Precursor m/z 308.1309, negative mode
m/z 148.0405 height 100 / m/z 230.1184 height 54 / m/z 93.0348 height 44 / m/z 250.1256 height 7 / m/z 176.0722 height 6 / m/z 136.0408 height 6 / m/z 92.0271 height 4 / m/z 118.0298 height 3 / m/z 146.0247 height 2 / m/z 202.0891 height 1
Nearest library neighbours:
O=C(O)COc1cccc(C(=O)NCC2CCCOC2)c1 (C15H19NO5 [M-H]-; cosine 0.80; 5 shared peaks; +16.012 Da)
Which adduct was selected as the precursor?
[M-H]-
Neutral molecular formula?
C16H20FNO4
Fragment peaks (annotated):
250.1256 C14H17FNO2-; 230.1184 C14H16NO2-; 176.0722 C10H10NO2-; 148.0405 C8H6NO2-; 93.0348 C6H5O-
What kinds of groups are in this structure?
carboxylic acid; amide; benzene ring
What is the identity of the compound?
2-(3-{[(3-fluorocyclohexyl)methyl]carbamoyl}phenoxy)acetic acid
Identify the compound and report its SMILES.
O=C(O)COc1cccc(C(=O)NCC2CCCC(F)C2)c1
Instrument:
Bruker timsTOF Pro 2
Which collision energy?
60 eV
CCS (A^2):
180.7
